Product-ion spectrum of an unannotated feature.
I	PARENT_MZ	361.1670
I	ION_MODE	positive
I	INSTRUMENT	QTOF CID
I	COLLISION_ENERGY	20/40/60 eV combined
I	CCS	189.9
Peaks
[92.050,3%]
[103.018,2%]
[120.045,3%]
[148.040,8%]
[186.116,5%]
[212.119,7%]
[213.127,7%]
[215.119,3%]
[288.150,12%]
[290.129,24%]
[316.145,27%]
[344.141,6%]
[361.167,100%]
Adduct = [M+H]+
Neutral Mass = 360.1586
Precursor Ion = C21H21N4O2+
Fragments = 316.145 C20H18N3O+; 290.129 C18H16N3O+; 288.150 C19H18N3+; 212.119 C13H14N3+; 148.040 C8H6NO2+
Neutral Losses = CH3NO (formamide (or NH3 + CO)) to 316.145
Formula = C21H20N4O2
Rdbe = 14
Groups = amide, benzene ring, imidazole
Smiles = NC(=O)c1cccc(C(=O)Nc2ccc(-c3cn4c(n3)CCCC4)cc2)c1
